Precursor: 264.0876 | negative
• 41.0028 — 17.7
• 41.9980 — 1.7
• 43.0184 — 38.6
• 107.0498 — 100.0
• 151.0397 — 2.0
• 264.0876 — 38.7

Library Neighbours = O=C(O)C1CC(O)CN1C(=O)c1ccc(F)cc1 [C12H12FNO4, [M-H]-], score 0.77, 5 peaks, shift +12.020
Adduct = [M-H]-
Formula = C13H15NO5
Smiles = O=C(O)C1CN(C(=O)OCc2ccccc2)CCO1
Instrument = Orbitrap ID-X
Collision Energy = 30% (normalized)
